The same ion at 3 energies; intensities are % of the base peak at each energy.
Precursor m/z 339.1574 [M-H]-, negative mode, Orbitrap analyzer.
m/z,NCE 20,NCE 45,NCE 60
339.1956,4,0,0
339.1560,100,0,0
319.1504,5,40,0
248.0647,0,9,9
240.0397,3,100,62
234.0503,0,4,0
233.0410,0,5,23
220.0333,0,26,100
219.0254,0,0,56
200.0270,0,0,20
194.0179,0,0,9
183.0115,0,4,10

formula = C19H23F3O2
name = (E/Z)-E64FC26
smiles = CCCCCCCCC=C1C=C(C(F)(F)F)c2cc(O)c(O)cc21
